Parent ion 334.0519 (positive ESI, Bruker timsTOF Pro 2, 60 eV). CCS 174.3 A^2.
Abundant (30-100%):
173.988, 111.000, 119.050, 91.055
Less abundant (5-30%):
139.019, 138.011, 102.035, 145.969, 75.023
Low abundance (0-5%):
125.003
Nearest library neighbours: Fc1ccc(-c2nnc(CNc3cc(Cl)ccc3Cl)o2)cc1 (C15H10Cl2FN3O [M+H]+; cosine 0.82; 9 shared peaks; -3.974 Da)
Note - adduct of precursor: [M+H]+
State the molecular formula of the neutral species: C16H13Cl2N3O
Give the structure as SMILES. Cc1ccccc1-c1nnc(CNc2cc(Cl)ccc2Cl)o1
Compound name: 2,5-dichloro-N-{[5-(2-methylphenyl)-1,3,4-oxadiazol-2-yl]methyl}aniline
